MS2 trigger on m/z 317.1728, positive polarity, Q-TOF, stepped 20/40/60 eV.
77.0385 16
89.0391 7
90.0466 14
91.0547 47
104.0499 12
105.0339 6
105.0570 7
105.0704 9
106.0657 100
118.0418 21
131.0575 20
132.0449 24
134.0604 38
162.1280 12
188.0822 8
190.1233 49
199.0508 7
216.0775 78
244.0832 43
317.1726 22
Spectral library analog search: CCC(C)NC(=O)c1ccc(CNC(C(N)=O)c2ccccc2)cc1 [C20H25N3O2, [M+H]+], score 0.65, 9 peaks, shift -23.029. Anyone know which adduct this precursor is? [M+H]+. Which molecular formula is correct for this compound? C15H20N6O2. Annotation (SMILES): CCC(C)NC(=O)c1ccc(CNC(=O)Cn2cnnn2)cc1. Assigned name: N-(butan-2-yl)-4-{[2-(1H-1,2,3,4-tetrazol-1-yl)acetamido]methyl}benzamide.
